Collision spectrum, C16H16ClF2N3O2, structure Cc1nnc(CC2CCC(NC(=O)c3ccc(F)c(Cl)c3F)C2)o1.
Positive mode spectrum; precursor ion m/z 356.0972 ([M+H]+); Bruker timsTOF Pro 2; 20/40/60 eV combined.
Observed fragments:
**+++ (30-100%)** 99.056 [C4H7N2O+]	165.103	174.977 [C7H2ClF2O+]	356.098 [C16H17ClF2N3O2+]
**++ (5-30%)** 67.055 [C5H7+]	126.092 [C7H12NO+]	146.982 [C6H2ClF2+]
